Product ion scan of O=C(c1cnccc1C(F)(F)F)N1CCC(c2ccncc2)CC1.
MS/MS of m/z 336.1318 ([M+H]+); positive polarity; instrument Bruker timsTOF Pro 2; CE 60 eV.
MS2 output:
+++ [30-100%]: 120.0814, 146.0218 | ++ [5-30%]: 118.0657, 174.0166, 132.0815, 80.0505, 106.0655, 117.0580
